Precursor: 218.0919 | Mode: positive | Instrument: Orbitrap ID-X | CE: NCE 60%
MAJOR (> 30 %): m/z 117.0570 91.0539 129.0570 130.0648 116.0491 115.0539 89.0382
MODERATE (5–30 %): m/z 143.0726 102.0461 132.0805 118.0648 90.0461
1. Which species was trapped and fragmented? [M+H]+
2. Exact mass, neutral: 217.0851
3. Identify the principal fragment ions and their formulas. 91.0539 C7H7+, 90.0461 C7H6+, 89.0382 C7H5+
4. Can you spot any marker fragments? 91.0539 = benzyl/tropylium
5. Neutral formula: C11H11N3O2
6. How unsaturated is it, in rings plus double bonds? 8
7. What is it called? 1-(2-ethylphenyl)-1H-1,2,3-triazole-4-carboxylic acid
8. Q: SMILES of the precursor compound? OC(=O)c1cn(-c2ccccc2CC)nn1
